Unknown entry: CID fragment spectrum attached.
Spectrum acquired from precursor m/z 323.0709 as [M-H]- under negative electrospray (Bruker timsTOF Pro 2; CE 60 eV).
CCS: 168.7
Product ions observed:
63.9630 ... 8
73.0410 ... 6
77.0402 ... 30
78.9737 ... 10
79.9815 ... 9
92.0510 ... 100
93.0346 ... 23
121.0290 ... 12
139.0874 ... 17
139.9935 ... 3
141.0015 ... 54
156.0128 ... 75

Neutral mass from [M-H]-: 323.0709 + 1.0073 = 324.0782 Da.
Note: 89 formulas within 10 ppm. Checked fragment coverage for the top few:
C14H16N2O5S +0.6 ppm, 100%
C12H18F2N2O2S2 +1.2 ppm, 100%
C13H14FN4O3P -1.8 ppm, 98%
C11H17FN2O6S -3.0 ppm, 100%
C9H17ClN6O3S +3.2 ppm, 100%
Tied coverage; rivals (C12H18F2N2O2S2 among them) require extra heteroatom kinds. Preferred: C14H16N2O5S, +0.6 ppm, RDBE 8.
Assigned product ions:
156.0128 C6H6NO2S-, loss of C8H9NO3
141.0015 C6H5O2S-, loss of C8H10N2O3
93.0346 C6H5O-, loss of C8H10N2O4S
92.0510 C6H6N-, loss of C8H9NO5S
77.0402 C6H5-, loss of C8H10N2O5S
These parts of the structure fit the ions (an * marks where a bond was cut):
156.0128 *NS(=O)(=O)c1ccc(*)cc1
141.0015 *c1ccc(S(*)(=O)=O)cc1
77.0402 *c1ccc(*)cc1
We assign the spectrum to 4-({[(cyclopent-2-en-1-yl)carbamoyl]methyl}sulfamoyl)benzoic acid, formula C14H16N2O5S, SMILES O=C(CNS(=O)(=O)c1ccc(C(=O)O)cc1)NC1C=CCC1.
